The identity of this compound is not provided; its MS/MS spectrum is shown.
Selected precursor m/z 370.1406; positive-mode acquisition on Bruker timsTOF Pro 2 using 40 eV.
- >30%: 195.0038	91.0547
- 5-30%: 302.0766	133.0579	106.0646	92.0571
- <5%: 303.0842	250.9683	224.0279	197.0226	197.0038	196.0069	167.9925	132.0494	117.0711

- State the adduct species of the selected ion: [M+H]+
- Chemical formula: C17H21F2N3O2S
- Annotated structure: CC(C1CC1)N(Cc1ccccc1)S(=O)(=O)c1cnn(CC(F)F)c1
